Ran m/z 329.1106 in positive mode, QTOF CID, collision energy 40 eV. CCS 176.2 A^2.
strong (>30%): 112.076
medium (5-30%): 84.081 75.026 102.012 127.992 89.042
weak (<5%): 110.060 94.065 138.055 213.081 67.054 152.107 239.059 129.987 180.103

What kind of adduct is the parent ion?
[M+H]+
Candidate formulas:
C13H20N4O2S2 (+1.7 ppm), C18H14F2N2O2 (+3.0 ppm), C12H17ClN6O3 (-5.3 ppm), C21H13FN2O (+6.5 ppm); 71 CHNOPSFCl formulas within 10 ppm
Molecular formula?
C13H20N4O2S2
Key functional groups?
amide; thioether; piperidine
Predicted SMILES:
CSC(C)CC(=O)N1CCC(C(=O)Nc2nncs2)CC1
